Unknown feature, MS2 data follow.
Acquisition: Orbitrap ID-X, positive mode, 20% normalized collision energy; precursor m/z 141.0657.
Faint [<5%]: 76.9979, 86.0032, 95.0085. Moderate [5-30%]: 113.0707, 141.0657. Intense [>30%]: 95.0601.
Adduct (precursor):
[M+H]+
What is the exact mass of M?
140.0586
Which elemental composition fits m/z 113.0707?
C5H9N2O+
Formula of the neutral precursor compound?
C6H8N2O2
Rings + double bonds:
4
Report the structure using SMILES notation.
Cc1cc(CC(=O)O)n[nH]1
